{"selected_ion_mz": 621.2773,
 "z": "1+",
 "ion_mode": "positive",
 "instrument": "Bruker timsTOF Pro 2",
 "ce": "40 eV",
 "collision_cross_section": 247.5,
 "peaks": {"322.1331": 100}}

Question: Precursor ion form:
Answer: [2M+Na]+
Question: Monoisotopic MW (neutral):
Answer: 299.1434
Question: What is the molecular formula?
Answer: C17H18FN3O
Question: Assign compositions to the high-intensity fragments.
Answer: 322.1331 C17H18FN3NaO+
